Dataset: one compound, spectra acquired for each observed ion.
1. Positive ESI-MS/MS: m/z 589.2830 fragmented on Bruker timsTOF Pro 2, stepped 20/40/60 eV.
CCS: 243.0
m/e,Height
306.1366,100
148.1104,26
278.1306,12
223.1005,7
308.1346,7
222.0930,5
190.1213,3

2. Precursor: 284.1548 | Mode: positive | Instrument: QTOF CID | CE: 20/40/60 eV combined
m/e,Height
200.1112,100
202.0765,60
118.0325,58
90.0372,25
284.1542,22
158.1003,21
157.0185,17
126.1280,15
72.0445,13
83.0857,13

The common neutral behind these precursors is 283.1469 from 589.2830 as [2M+Na]+, 283.1475 from 284.1548 as [M+H]+.
{"formula": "C12H21N5OS", "fragments": "from the [2M+Na]+ precursor, 306.1366 C12H21N5NaOS+, 222.0930 C10H17NNaOS+, 190.1213 C10H17NNaO+, 148.1104 C8H15NNa+", "smiles": "CCN(C(=O)CSc1nnnn1C)C1CCCCC1", "name": "N-cyclohexyl-N-ethyl-2-[(1-methyl-1H-1,2,3,4-tetrazol-5-yl)sulfanyl]acetamide"}
